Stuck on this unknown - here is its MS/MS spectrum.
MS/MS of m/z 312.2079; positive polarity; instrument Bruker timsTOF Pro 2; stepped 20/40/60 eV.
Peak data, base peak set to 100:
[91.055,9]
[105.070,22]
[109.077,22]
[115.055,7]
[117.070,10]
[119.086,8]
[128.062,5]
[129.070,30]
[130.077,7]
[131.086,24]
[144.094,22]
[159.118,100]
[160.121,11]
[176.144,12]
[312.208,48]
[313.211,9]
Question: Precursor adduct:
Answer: [M+H]+
Question: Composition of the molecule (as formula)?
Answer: C19H25N3O
Question: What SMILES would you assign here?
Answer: Cc1cccc2c1CC(C)(C)N(C(=O)C(C)c1cnn(C)c1)C2
